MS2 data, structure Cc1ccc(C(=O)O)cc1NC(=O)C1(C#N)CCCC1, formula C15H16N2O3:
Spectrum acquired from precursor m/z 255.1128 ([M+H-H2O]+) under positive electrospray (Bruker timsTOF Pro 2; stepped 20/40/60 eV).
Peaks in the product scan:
dominant: m/z 255.1132
intermediate: m/z 67.0546 77.0390 79.0543 104.0501 133.0525 134.0609 146.0605 156.0819 157.0877 160.0402 184.1120 200.1074 212.1068 213.0663 227.1185
Collision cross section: 161.2
